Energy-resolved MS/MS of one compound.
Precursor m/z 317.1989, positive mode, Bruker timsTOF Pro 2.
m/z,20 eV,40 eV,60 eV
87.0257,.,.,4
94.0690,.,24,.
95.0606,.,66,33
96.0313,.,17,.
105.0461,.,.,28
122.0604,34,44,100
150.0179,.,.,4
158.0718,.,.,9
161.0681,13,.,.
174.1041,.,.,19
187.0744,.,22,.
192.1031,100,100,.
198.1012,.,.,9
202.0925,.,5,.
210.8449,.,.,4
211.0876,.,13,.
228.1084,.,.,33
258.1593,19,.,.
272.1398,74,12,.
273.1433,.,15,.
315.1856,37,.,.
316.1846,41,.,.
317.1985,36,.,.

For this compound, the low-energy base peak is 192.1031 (C11H14NO2+) and the high-energy base peak is 122.0604 (C7H8NO+).
Question: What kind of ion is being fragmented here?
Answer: [M+H]+
Question: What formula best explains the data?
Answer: C17H24N4O2
Question: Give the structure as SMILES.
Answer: n1(C)ccnc1CN(C)C(=O)c1cc(C)n(C2CCOC2)c1C
